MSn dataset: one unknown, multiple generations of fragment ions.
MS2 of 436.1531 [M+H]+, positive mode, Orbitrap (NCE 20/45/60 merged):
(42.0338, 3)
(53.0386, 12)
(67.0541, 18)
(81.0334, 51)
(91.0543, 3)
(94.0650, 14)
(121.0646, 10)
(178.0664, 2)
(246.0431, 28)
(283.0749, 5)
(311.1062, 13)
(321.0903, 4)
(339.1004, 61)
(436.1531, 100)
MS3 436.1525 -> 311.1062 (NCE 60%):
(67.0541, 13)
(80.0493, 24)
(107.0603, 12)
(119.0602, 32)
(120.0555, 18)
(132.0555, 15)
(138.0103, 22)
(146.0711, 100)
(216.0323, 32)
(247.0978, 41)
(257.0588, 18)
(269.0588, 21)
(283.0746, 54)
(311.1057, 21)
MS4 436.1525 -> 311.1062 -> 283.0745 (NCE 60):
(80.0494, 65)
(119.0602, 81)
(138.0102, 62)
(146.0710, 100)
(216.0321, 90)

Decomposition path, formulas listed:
C23H23ClN5O2+ -(C6H7NO2)-> C17H16ClN4+ -(C2H4)-> C15H12ClN4+
{"formula": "C23H22ClN5O2", "smiles": "O=C(NCc1ccco1)C1CCCN(c2nccn3nc(-c4ccccc4Cl)cc23)C1", "name": "1-[2-(2-CHLOROPHENYL)PYRAZOLO[1,5-A]PYRAZIN-4-YL]-N-[(FURAN-2-YL)METHYL]PIPERIDINE-3-CARBOXAMIDE"}
